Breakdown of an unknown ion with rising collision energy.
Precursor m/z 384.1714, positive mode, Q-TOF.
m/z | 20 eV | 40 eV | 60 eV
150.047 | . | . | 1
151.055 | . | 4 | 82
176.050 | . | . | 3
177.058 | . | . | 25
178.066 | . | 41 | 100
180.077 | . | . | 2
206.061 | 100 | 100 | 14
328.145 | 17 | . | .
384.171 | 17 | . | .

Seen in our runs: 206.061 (C14H8NO+) tops the low-energy scan, 178.066 (C13H8N+) tops the high-energy scan.
1. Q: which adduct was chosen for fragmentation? [M+H]+
2. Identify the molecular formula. C24H21N3O2
3. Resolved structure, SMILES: CCC(=O)Nc1ccc(NC(=O)c2ccccc2-c2ccccc2C#N)cc1C
